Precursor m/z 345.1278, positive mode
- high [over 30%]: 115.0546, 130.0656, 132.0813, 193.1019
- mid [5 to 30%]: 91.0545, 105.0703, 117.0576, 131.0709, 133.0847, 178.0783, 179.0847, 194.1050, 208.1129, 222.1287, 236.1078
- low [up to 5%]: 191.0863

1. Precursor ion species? [M+H]+
2. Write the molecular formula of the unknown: C18H20N2O3S
3. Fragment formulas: 193.1019 C15H13+, 132.0813 C9H10N+, 130.0656 C9H8N+, 115.0546 C9H7+, 91.0545 C7H7+
4. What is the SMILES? CNS(=O)(=O)CC(=O)N1Cc2ccccc2C(c2ccccc2)C1
5. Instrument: Bruker timsTOF Pro 2
6. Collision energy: 40 eV
7. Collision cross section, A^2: 174.2
